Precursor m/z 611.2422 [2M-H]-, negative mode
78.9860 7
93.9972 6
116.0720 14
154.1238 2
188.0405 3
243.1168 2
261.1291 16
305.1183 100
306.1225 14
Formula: C12H22N2O5S
Fragments: 116.0720 C5H10NO2-, 93.9972 CH4NO2S-, 78.9860 CH3O2S-
Rdbe: 3
Groups: carboxylic acid, amide, sulfonamide, piperidine
Smiles: CC(C)N(CC(=O)O)C(=O)C1CCN(S(C)(=O)=O)CC1
Instrument: Bruker timsTOF Pro 2
Collision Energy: stepped 20/40/60 eV
Ccs: 235.9
